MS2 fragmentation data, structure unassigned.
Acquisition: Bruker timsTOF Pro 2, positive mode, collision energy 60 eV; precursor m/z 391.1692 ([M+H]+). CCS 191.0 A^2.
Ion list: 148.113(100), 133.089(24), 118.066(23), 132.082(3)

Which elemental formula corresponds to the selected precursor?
C20H27N2O4S+
Q: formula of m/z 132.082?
C9H10N+
The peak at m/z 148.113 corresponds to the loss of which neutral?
C10H13NO4S
Formula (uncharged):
C20H26N2O4S
What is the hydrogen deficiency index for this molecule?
9
Can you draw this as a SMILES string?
COc1ccc(OC)c(S(=O)(=O)N2CCN(c3ccccc3CC)CC2)c1
